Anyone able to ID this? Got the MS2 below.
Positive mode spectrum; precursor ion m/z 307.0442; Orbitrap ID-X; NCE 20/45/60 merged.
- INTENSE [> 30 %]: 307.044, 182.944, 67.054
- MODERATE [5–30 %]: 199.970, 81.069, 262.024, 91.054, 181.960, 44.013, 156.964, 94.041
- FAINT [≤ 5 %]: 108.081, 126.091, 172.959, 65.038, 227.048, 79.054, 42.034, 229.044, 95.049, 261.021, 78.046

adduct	[M+H]+
fragments	199.970 C7H7BrNO+; 182.944 C7H4BrO+; 181.960 C7H5BrN+; 156.964 C6H6Br+; 91.054 C7H7+; 81.069 C6H9+; 67.054 C5H7+; 44.013 CH2NO+
formula	C14H15BrN2O
rdbe	8
smiles	O=C(NN=C1CC2CCC1C2)c1ccccc1Br
